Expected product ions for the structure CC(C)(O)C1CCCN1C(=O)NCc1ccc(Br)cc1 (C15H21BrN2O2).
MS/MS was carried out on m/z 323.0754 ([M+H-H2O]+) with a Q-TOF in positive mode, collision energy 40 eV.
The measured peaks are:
84.081 <10>; 95.086 <4>; 96.081 <7>; 97.089 <9>; 112.112 <100>; 168.965 <8>
